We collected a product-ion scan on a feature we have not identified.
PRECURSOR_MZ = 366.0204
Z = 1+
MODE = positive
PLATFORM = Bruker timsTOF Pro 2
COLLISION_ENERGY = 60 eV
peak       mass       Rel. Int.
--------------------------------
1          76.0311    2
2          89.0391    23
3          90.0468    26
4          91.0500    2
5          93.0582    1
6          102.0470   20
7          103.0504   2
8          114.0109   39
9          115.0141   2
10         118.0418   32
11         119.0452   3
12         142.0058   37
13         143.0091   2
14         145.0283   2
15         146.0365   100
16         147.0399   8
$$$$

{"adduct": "[M+H]+", "neutral_mass": "365.0125", "precursor_ion": "C16H13ClNO5S+", "fragments": "142.0058 C6H5ClNO+, 114.0109 C5H5ClN+, 102.0470 C8H6+, 90.0468 C7H6+, 89.0391 C7H5+", "formula": "C16H12ClNO5S", "rdbe": "11", "groups": "methoxy; aniline nitrogen; sulfonamide; benzene ring; aryl chloride", "name": "N-(5-chloro-2-methoxyphenyl)-2-oxo-2H-chromene-6-sulfonamide", "smiles": "COc1ccc(Cl)cc1NS(=O)(=O)c1ccc2oc(=O)ccc2c1"}
